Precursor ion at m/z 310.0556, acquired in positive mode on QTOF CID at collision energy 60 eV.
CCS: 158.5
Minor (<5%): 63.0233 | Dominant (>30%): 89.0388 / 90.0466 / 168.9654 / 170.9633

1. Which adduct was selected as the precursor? [M+H]+
2. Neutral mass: 309.0477
3. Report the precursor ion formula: C13H17BrN3O+
4. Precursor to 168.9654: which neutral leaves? C6H11N3O
5. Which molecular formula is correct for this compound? C13H16BrN3O
6. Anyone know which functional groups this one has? tertiary amine; benzene ring; aryl bromide
7. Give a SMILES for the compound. CCc1nc(CN(C)Cc2ccccc2Br)no1
